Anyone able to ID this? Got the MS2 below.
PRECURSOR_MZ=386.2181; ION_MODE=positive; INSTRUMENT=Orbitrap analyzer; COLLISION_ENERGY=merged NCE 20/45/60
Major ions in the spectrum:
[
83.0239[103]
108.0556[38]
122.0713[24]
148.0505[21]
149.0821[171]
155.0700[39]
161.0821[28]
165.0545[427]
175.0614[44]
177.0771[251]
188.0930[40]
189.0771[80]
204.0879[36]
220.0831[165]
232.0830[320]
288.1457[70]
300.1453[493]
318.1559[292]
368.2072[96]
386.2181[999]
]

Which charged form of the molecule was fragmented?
[M+H]+
What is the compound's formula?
C20H27N5O3
Deduced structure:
c12nc3n(C4CCCC4)c(C)cn3c1c(=O)n(CC(=O)C(C)(C)C)c(=O)n2C
